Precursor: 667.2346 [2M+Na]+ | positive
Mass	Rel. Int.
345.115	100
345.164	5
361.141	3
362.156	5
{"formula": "C15H16F2N4O2", "instrument": "Bruker timsTOF Pro 2", "collision_energy": "20/40/60 eV combined", "ccs": "250.3"}
